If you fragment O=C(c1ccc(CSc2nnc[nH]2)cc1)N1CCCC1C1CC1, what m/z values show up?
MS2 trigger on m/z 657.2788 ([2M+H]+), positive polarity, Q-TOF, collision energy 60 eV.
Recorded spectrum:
91.055 185 C7H7+
110.097 159 C7H12N+
118.042 73
131.087 136
149.007 132 C8H5OS+
199.113 82 C14H15O+
200.144 495 C14H18N+
218.039 999 C10H8N3OS+
228.140 290 C15H18NO+
229.147 451
260.111 446 C15H18NOS+
329.144 560 C17H21N4OS+
Ion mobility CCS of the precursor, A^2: 254.9
